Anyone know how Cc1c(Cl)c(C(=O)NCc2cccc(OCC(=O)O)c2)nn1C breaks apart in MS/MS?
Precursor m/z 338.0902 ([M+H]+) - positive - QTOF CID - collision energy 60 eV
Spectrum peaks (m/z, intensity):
30-100%: m/z 77.040 [C6H5+]	107.050 [C7H7O+]
5-30%: m/z 79.055 [C6H7+]	157.017 [C6H6ClN2O+]
0-5%: m/z 87.996	91.055 [C7H7+]	165.055 [C9H9O3+]
